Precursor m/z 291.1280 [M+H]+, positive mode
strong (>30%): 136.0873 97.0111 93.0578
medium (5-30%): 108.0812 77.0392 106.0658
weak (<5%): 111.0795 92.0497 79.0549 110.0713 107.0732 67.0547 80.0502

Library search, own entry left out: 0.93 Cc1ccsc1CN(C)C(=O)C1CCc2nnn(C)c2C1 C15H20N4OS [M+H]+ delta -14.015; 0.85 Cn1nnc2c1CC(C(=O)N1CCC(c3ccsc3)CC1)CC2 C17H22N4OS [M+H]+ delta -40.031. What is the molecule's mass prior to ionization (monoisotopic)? 290.1201. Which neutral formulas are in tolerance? C14H18N4OS (+2.0 ppm), C11H16F6N2 (-3.6 ppm), C12H23N2O2PS (-3.7 ppm), C9H18F4N4S (+6.5 ppm); 29 CHNOPSFCl formulas within 10 ppm. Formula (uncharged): C14H18N4OS. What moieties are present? amide; thiophene. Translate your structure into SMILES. CN(Cc1ccsc1)C(=O)C1CCc2nnn(C)c2C1. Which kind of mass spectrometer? Bruker timsTOF Pro 2. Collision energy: 60 eV. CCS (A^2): 167.1.
